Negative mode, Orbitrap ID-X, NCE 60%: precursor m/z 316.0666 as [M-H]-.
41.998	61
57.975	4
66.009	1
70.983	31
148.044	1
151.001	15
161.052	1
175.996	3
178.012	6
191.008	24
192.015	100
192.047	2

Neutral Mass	317.0747
Candidate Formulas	C14H12FN5OS (-2.5 ppm), C12H15NO9 (-2.5 ppm), C9H15N7O2S2 (+3.2 ppm), C15H18Cl2FNO (-3.4 ppm); 26 CHNOPSFCl formulas within 5 ppm
Formula	C14H12FN5OS
Fragments	192.015 C9H5FN2S-, 191.008 C9H4FN2S-, 178.012 C9H5FNS-
Smiles	CC(=NNc1nc(-c2ccc(F)cc2)cs1)c1nonc1C
Name	N-[4-(4-Fluoro-phenyl)-3H-thiazol-2-ylidene]-N'-[1-(4-methyl-furazan-3-yl)-ethylidene]-hydrazine
